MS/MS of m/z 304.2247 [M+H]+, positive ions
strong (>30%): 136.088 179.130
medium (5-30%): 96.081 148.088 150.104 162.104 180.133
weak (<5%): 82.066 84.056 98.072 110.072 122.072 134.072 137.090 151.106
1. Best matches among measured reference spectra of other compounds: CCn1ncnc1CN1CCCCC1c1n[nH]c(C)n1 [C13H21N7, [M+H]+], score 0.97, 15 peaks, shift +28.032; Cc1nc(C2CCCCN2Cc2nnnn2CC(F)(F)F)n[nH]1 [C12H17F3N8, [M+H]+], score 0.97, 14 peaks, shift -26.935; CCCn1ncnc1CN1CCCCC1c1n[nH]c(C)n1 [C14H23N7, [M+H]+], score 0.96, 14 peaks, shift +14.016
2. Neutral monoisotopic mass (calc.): 303.2171
3. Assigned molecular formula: C15H25N7
4. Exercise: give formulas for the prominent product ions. 179.130 C9H15N4+; 162.104 C9H12N3+; 150.104 C8H12N3+; 136.088 C7H10N3+; 96.081 C6H10N+
5. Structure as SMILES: Cc1nc(C2CCCCN2Cc2ncnn2CC(C)C)n[nH]1
6. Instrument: Bruker timsTOF Pro 2
7. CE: 40 eV
8. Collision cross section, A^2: 173.5
